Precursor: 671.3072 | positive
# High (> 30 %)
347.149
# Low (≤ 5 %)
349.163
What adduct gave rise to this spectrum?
[2M+Na]+
Elemental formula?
C18H20N4O2
Precursor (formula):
C36H40N8NaO4+
MS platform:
Bruker timsTOF Pro 2
Collision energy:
20/40/60 eV combined
CCS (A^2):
248.1
